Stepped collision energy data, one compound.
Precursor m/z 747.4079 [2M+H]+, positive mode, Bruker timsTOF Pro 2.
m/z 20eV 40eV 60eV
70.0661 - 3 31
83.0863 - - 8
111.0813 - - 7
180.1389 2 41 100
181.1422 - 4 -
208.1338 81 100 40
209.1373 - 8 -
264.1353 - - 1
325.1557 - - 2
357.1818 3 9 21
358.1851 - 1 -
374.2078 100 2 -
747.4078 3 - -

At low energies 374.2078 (C20H28N3O4+) dominates the spectrum; 180.1389 (C11H18NO+) does so at high energies.
- Top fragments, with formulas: 374.2078 C20H28N3O4+; 208.1338 C12H18NO2+; 180.1389 C11H18NO+; 70.0661 C4H8N+
- Neutral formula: C20H27N3O4
- Give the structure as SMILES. COc1ccc(C(N)=O)cc1NC(=O)C1CCCN1C(=O)C1CCCCC1
